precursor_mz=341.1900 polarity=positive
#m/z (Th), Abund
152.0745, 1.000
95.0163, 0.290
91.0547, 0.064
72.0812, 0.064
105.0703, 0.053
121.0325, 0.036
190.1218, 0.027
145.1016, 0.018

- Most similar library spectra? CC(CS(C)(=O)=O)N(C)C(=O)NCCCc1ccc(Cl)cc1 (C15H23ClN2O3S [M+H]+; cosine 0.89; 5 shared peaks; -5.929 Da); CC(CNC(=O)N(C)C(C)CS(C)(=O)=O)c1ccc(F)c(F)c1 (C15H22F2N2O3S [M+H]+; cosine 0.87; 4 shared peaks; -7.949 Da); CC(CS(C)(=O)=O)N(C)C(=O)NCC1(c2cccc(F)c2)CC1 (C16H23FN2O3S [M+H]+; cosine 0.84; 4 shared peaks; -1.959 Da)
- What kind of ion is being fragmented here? [M+H]+
- Possible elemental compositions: C25H24O (0.0 ppm), C17H28N2O3S (+1.9 ppm), C15H33O4PS (-2.9 ppm), C22H25FO2 (-3.3 ppm); 41 CHNOPSFCl formulas within 10 ppm
- Formula: C17H28N2O3S
- formula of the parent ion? C17H29N2O3S+
- Fragment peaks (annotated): 152.0745 C5H14NO2S+; 95.0163 C2H7O2S+; 91.0547 C7H7+
- Which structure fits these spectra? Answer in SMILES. CC(CS(C)(=O)=O)N(C)C(=O)NCC(C)(C)Cc1ccccc1
- Instrument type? Bruker timsTOF Pro 2
- Collision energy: 40 eV
- CCS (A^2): 176.5
